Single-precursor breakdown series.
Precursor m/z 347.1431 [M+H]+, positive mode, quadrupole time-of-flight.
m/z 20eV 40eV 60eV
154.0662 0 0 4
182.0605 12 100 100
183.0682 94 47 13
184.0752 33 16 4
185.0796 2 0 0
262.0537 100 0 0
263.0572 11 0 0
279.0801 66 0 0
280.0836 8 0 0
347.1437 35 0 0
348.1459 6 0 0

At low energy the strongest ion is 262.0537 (C13H12NO3S+), but at high energy 182.0605 (C12H8NO+) outgrows it.
FRAGMENTS: 279.0801 C13H15N2O3S+, 262.0537 C13H12NO3S+, 183.0682 C12H9NO+, 182.0605 C12H8NO+
FORMULA: C18H22N2O3S
SMILES: CC(NCc1cccnc1Oc1cccc(S(C)(=O)=O)c1)C1CC1
